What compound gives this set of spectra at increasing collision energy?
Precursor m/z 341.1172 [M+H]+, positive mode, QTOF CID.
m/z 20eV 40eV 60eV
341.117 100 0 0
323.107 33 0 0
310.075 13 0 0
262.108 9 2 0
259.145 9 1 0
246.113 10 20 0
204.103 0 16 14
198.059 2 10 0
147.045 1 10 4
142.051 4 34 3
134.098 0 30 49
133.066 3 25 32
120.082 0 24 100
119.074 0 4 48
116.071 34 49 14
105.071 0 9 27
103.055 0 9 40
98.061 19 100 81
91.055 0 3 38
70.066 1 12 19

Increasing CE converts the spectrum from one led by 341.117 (C15H21N2O5S+) to one led by 120.082 (C8H10N+).
1. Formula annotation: C15H20N2O5S
2. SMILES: CNS(=O)(=O)c1ccc(CCC(=O)N2CCC(C(=O)O)C2)cc1
3. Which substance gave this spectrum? 1-{3-[4-(methylsulfamoyl)phenyl]propanoyl}pyrrolidine-3-carboxylic acid
